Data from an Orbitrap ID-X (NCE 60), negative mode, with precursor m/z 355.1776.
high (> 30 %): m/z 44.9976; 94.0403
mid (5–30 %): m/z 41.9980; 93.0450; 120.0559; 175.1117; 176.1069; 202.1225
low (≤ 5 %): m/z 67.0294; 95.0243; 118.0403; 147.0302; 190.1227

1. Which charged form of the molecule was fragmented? [M+HCOO]-
2. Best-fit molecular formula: C18H22N4O
3. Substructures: amide; aniline nitrogen; benzene ring; pyrimidine
4. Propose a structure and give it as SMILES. CC(C)(C)c1ccc(C(=O)N2CC(Nc3ccncn3)C2)cc1
5. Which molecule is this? N-[1-(4-tert-butylbenzoyl)azetidin-3-yl]pyrimidin-4-amine
